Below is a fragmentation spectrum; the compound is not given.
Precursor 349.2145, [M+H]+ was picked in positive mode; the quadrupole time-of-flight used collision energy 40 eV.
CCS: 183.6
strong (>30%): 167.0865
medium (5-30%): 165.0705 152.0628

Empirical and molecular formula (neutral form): C20H24N6
Please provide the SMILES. Cn1nnc(CN2CCN(C(c3ccccc3)c3ccccc3)CC2)n1
